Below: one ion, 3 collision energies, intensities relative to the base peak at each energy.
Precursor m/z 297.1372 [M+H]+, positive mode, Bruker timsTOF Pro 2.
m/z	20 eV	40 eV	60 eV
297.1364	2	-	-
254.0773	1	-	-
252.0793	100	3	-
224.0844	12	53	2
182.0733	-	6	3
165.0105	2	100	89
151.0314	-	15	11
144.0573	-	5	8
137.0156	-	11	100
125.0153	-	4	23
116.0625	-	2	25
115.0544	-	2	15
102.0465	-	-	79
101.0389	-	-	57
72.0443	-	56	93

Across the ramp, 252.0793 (C13H15ClNO2+) is the base peak at the low end and 137.0156 (C8H6Cl+) at the high end.
Note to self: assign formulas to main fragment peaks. 252.0793 C13H15ClNO2+, 224.0844 C12H15ClNO+, 165.0105 C9H6ClO+, 151.0314 C9H8Cl+, 137.0156 C8H6Cl+, 125.0153 C7H6Cl+, 116.0625 C9H8+, 115.0544 C9H7+. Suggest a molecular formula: C15H21ClN2O2. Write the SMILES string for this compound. CN(C)C(=O)CC(CC(=O)N(C)C)c1ccc(Cl)cc1.
